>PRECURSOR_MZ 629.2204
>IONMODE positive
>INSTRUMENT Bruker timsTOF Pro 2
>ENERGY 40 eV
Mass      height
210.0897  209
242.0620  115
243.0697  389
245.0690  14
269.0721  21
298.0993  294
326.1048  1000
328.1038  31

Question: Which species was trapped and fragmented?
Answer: [2M+Na]+
Question: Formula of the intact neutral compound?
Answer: C14H17N5OS
Question: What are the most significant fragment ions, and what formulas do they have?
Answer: 326.1048 C14H17N5NaOS+; 243.0697 C12H11N4S+; 210.0897 C12H13NNaO+
Question: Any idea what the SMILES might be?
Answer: N1(c2ccc(C)cc2)CCCC(Sc2nnnn2C)C1=O
Question: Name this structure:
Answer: 3-[(1-methyl-1H-1,2,3,4-tetrazol-5-yl)sulfanyl]-1-(4-methylphenyl)piperidin-2-one
